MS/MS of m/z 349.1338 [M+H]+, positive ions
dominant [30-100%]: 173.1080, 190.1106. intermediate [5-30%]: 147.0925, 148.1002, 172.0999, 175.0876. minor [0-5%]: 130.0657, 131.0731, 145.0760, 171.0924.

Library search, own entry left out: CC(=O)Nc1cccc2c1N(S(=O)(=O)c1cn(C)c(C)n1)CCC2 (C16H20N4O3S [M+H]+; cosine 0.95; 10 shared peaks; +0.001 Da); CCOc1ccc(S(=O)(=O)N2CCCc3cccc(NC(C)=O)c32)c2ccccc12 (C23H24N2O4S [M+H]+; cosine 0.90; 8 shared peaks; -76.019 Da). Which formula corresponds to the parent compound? C16H20N4O3S. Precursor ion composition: C16H21N4O3S+. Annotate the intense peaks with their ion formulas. 190.1106 C11H14N2O+; 175.0876 C10H11N2O+; 173.1080 C11H13N2+; 172.0999 C11H12N2+; 148.1002 C9H12N2+; 147.0925 C9H11N2+. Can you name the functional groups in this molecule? amide; aniline nitrogen; sulfonamide; benzene ring; pyrazole. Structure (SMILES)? CCn1cc(S(=O)(=O)N2CCCc3cccc(NC(C)=O)c32)cn1. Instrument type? Bruker timsTOF Pro 2. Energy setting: 40 eV. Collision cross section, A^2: 257.9.
